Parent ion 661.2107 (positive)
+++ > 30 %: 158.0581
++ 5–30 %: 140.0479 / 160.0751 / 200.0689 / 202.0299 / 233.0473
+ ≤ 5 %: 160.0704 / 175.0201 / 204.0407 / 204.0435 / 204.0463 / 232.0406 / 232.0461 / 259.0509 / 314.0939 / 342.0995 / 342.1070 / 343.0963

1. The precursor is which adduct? [2M+Na]+
2. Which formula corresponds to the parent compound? C14H17N5O2S
3. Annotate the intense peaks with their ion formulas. 202.0299 C9H9NNaOS+; 160.0751 C10H10NO+; 158.0581 C8H9NNaO+
4. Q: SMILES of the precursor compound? COc1ccccc1CNC(=O)CSc1nnnn1C1CC1
5. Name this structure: 2-[(1-cyclopropyl-1H-1,2,3,4-tetrazol-5-yl)sulfanyl]-N-[(2-methoxyphenyl)methyl]acetamide
6. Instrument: Bruker timsTOF Pro 2
7. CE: 60 eV
8. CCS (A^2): 242.0
